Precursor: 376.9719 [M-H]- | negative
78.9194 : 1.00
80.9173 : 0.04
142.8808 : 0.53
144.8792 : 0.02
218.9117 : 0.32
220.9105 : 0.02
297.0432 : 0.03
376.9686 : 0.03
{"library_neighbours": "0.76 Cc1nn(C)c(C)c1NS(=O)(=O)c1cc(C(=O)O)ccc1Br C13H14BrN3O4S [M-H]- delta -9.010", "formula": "C14H11BrN4O2S", "fragments": "297.0432 C14H9N4O2S-, 218.9117 C6H4BrO2S-, 78.9194 Br-", "smiles": "n1ccc(-c2cc(NS(=O)(=O)c3ccccc3Br)[nH]n2)cc1", "instrument": "Bruker timsTOF Pro 2", "collision_energy": "40 eV", "ccs": "174.8"}
